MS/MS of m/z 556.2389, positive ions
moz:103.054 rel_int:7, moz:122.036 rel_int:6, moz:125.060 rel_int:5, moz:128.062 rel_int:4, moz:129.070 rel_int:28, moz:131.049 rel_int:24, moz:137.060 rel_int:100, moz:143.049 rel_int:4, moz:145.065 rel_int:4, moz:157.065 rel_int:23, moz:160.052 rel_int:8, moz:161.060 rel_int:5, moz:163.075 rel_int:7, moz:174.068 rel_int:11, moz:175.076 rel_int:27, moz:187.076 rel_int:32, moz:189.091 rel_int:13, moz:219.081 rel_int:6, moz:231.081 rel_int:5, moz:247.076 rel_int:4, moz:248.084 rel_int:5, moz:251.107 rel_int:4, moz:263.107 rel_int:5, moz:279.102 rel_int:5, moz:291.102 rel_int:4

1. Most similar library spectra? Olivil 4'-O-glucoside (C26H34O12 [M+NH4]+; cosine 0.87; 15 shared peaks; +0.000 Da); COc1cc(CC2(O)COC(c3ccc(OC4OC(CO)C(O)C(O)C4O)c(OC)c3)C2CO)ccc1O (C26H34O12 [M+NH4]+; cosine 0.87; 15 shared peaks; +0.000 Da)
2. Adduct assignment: [M+NH4]+
3. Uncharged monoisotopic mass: 538.2050
4. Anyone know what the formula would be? C26H34O12
5. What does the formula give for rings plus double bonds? 10
6. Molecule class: Lignan glycosides
7. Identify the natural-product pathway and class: Shikimates and Phenylpropanoids / Lignans / Furanoid lignans
8. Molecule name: challenge-125
9. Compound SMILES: COc1cc(C(O)C2COC(c3ccc(OC4OC(CO)C(O)C(O)C4O)c(OC)c3)C2CO)ccc1O
10. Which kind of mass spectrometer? Orbitrap ID-X
11. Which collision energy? 60% (normalized)
